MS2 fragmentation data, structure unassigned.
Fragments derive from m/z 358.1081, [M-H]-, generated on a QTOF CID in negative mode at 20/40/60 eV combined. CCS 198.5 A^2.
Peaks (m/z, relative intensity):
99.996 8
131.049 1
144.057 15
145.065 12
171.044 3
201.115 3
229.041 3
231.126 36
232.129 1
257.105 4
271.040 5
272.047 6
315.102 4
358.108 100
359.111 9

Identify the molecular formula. C17H18ClN5O2. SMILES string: O=C(Nc1ccc2nc(CN3CCOCC3)[nH]c2c1)c1cc(Cl)c[nH]1.
